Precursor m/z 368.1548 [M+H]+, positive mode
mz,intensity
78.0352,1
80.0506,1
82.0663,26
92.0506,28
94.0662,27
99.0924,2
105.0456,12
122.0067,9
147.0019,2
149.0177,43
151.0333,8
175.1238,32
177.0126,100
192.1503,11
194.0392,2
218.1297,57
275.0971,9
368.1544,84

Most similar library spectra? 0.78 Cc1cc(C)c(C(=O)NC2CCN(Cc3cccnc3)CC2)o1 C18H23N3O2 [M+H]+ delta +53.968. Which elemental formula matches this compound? C19H21N5OS. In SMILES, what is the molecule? Nc1c(C(=O)NC2CCN(Cc3cccnc3)CC2)sc2ncccc12. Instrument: Bruker timsTOF Pro 2. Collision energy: 20/40/60 eV combined. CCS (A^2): 189.5.
